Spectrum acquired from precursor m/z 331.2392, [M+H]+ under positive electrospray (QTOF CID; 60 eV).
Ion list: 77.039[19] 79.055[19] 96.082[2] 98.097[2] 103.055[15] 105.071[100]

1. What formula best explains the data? C20H30N2O2
2. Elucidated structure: Cc1ccc(CN2CCC(CNC(=O)C3CCCOC3)CC2)cc1
